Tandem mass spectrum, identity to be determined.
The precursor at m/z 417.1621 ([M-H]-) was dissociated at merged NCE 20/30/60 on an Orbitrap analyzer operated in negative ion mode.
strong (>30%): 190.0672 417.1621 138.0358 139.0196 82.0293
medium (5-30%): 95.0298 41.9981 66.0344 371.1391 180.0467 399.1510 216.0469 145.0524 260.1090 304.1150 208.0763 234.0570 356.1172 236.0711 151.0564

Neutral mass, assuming [M-H]-: 417.1621 + 1.0073 = 418.1694 Da.
Formula: C25H23FN2O3, +0.3 ppm, RDBE 15 (one of 78 candidates at 5 ppm).
Main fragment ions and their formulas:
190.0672 C11H9FNO-, loss of C14H13NO2
138.0358 C7H5FNO-, loss of C18H17NO2
95.0298 C6H4F-, loss of C19H18N2O3
82.0293 C4H4NO-, loss of C21H18FNO2
41.9981 CNO-, loss of C24H22FNO2; cyanate
The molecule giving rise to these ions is O=C(NCc1ccc(-c2ccccc2)cc1)C1CC(O)CN1C(=O)c1ccc(F)cc1 (C25H23FN2O3).
